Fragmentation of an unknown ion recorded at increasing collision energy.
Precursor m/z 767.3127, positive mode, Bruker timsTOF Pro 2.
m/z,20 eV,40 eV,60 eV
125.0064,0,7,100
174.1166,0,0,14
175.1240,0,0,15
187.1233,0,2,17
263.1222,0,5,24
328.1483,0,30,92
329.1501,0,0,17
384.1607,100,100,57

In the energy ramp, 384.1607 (C18H22N7OS+) starts as the base peak and 125.0064 (C6H5OS+) ends as it.
Identify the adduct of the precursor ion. [2M+H]+
Which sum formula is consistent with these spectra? C18H21N7OS
Suggested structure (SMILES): Cc1cscc1C(=O)NCC12CCCC1CN(c1ccc3nnnn3n1)C2
